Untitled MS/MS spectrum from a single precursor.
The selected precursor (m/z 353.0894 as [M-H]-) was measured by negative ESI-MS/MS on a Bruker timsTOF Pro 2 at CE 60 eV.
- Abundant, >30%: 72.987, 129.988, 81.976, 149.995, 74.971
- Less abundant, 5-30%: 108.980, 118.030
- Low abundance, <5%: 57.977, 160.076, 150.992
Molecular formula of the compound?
C15H16F2N4O2S
Predicted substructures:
methoxy; urea; benzene ring
Q: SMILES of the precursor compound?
COc1ccc(C(NC(=O)Nc2nnc(C(F)F)s2)C2CC2)cc1
